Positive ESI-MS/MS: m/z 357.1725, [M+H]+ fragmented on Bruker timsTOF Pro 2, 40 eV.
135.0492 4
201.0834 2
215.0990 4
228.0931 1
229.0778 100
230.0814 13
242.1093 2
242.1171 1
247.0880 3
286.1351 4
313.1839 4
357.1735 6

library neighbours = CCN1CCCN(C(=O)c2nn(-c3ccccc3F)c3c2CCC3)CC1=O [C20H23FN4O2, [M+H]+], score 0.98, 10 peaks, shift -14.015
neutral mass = 356.1649
candidate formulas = C19H21FN4O2 (+1.0 ppm), C22H20N4O (+4.2 ppm), C12H26FN4O5P (+7.7 ppm), C16H25FN4O2S (-8.4 ppm); 61 CHNOPSFCl formulas within 10 ppm
formula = C19H21FN4O2
groups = amide; lactam; benzene ring; pyrazole; aryl fluoride
smiles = CN1CCCN(C(=O)c2nn(-c3ccccc3F)c3c2CCC3)CC1=O
name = 4-[1-(2-fluorophenyl)-1H,4H,5H,6H-cyclopenta[c]pyrazole-3-carbonyl]-1-methyl-1,4-diazepan-2-one
